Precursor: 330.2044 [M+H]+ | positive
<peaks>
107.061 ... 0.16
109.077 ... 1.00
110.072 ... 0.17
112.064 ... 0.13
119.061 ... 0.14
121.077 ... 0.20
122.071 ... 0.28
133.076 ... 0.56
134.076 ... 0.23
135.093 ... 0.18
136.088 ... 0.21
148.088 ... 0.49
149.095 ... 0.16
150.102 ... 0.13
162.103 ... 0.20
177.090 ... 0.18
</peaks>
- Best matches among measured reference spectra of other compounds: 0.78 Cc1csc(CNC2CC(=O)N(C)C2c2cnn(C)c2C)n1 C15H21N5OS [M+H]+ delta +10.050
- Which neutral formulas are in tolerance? C16H23N7O (+2.2 ppm), C13H29F2N3O2S (+6.9 ppm), C17H28FNO4 (-9.5 ppm); 23 CHNOPSFCl formulas within 10 ppm
- What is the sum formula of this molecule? C16H23N7O
- What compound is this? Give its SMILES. C1(c2cnn(C)c2C)C(NCc2nc(C3CC3)n[nH]2)CC(=O)N1C
- MS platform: Bruker timsTOF Pro 2
- Which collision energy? 60 eV
- Collision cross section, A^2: 181.2
